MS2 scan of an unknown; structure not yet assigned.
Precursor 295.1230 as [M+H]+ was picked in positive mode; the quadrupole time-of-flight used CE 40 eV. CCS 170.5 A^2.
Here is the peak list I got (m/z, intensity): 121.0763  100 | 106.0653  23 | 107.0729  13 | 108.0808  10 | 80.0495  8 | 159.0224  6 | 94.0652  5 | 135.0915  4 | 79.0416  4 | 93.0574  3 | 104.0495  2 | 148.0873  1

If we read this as [M+H]+, the neutral should be 295.1230 - 1.0073 = 294.1157 Da.
Elemental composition C13H18N4O2S (+2.3 ppm, RDBE 7), picked from 31 formulas within 10 ppm.
Observed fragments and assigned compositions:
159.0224 C5H7N2O2S+, loss of C8H12N2
121.0763 C7H9N2+, loss of C6H10N2O2S
108.0808 C7H10N+, loss of C6H9N3O2S
107.0729 C7H9N+, loss of C6H10N3O2S
106.0653 C7H8N+, loss of C6H11N3O2S
94.0652 C6H8N+, loss of C7H11N3O2S
80.0495 C5H6N+, loss of C8H13N3O2S
Annotated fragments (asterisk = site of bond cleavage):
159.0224 *S(=O)(=O)c1cnn(CC)c1
108.0808 *C(C)c1cccnc1
107.0729 *C(C)c1cccnc1
106.0653 *C(C)c1cccnc1
Structure: CCn1cc(S(=O)(=O)N(C)C(C)c2cccnc2)cn1 (C13H18N4O2S).
